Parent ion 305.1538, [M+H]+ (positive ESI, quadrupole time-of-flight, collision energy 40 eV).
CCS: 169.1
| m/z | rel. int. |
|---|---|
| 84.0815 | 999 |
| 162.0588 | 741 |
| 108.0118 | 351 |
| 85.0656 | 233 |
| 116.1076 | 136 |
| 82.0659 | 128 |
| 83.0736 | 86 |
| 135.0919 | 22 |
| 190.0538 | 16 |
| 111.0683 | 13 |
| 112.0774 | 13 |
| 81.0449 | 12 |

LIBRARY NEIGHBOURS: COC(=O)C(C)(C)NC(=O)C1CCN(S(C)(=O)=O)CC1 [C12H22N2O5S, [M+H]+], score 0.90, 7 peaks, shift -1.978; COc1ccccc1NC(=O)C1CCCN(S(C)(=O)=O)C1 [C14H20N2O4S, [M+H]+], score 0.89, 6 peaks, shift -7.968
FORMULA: C13H24N2O4S
SMILES: COC1CC(N(C)C(=O)C2CCN(S(C)(=O)=O)CC2)C1
NAME: 1-methanesulfonyl-N-methyl-N-[(1s,3s)-3-methoxycyclobutyl]piperidine-4-carboxamide
